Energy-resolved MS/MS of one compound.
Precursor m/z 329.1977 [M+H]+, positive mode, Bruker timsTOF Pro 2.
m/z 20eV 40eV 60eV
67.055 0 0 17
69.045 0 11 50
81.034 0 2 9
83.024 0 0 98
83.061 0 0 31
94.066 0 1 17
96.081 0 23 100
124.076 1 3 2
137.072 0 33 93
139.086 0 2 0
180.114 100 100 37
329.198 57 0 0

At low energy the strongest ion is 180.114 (C9H14N3O+), but at high energy 96.081 (C6H10N+) outgrows it.
1. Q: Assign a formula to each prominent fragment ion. 180.114 C9H14N3O+; 137.072 C7H9N2O+; 96.081 C6H10N+; 94.066 C6H8N+; 83.061 C4H7N2+; 83.024 C3H3N2O+; 69.045 C3H5N2+; 67.055 C5H7+
2. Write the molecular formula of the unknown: C18H24N4O2
3. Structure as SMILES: c1(C)noc(C2CCN(CC(=O)Nc3cccc(CC)c3)CC2)n1
